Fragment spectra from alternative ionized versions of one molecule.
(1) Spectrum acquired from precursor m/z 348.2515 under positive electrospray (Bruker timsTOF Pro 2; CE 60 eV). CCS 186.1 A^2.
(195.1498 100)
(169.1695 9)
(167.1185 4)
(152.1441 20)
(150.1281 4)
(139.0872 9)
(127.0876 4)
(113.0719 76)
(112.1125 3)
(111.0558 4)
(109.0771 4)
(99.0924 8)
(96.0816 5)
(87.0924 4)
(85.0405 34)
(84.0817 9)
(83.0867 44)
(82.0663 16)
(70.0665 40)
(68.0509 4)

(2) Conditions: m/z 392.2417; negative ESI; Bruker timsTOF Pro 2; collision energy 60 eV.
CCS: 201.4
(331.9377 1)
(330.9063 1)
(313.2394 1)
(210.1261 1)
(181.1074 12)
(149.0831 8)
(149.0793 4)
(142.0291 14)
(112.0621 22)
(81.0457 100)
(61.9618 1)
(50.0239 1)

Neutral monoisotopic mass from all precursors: 347.2442 from 348.2515 as [M+H]+, 347.2435 from 392.2417 as [M+HCOO]-.
FORMULA	C17H29N7O
FRAGMENTS	from the [M+HCOO]- precursor, 112.0621 C3H6N5-; 81.0457 C4H5N2-
SMILES	CC(NC(=O)NC1CCN(CC2CCCC2)C1)c1nnnn1C1CC1
